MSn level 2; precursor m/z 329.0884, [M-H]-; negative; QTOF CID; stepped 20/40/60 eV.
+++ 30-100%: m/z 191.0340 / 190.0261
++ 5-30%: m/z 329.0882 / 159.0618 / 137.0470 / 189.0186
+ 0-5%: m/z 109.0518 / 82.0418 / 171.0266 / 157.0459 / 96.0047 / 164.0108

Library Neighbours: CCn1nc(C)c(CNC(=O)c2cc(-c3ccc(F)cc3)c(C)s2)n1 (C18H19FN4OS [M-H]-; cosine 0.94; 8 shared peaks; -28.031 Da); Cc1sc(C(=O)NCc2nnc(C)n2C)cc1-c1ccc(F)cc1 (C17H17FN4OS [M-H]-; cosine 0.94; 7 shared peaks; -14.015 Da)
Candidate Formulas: C13H16F2N4O2S (-1.6 ppm), C16H15FN4OS (+1.9 ppm), C15H17ClF2N2O2 (+3.1 ppm); 74 CHNOPSFCl formulas within 10 ppm
Formula: C16H15FN4OS
Smiles: Cc1sc(C(=O)NCc2ncnn2C)cc1-c1ccc(F)cc1
